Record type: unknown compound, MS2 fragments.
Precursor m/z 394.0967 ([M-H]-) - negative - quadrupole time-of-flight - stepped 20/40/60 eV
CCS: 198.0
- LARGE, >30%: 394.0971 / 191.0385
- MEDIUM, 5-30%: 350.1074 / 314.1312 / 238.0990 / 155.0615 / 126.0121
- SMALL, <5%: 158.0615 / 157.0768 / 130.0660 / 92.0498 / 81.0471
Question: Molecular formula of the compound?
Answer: C21H18ClN3O3
Question: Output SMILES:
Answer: Cc1cc(C(=O)N2Cc3ccccc3CC2C(=O)O)nn1-c1ccccc1Cl
